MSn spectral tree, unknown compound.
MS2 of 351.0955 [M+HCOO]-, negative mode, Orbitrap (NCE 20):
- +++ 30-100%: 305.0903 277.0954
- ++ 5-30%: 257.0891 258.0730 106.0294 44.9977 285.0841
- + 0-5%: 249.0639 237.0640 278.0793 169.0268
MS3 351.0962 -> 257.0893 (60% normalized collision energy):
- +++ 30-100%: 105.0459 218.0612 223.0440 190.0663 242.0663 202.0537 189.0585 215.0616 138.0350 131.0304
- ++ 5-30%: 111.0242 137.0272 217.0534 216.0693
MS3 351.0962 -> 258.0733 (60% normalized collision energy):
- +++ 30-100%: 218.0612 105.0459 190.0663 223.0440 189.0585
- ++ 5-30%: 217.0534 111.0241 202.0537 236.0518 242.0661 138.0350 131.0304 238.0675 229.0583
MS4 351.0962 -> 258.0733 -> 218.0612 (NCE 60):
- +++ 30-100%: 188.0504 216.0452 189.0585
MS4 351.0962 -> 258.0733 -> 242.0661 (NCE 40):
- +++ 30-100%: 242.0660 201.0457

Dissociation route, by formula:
C17H14F3N2O3- -(C2H3FO3)-> C15H11F2N2-
C17H14F3N2O3- -(C2H4FNO2)-> C15H10F2NO- -(F2H2)-> C15H8NO-
formula: C16H13F3N2O
smiles: FC(F)(F)c1ccc(C#CCNC(=O)CC2(C#N)CC2)cc1
